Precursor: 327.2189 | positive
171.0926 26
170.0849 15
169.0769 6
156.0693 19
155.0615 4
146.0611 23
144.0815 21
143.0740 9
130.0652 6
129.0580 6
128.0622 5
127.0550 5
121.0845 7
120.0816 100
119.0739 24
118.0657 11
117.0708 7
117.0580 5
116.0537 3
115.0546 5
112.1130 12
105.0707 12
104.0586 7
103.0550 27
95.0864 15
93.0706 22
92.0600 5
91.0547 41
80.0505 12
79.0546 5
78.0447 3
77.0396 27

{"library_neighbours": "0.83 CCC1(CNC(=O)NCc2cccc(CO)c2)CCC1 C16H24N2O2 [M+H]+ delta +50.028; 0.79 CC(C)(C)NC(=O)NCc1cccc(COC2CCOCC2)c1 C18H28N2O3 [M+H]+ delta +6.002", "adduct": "[M+H]+", "formula": "C19H26N4O", "diagnostic_ions": "91.0547 = benzyl/tropylium; 77.0396 = phenyl", "smiles": "CC1(C)CCCC1NC(=O)NCc1cccc(Cn2cccn2)c1", "instrument": "Bruker timsTOF Pro 2", "collision_energy": "60 eV", "ccs": "180.4"}
